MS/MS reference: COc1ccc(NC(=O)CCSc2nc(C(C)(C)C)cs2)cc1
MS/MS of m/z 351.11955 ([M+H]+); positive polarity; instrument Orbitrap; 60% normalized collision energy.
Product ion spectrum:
174.04044	100
122.05959	40
178.08609	24
136.07533	22
124.07530	14
55.01751	13
160.07539	8
159.01683	7
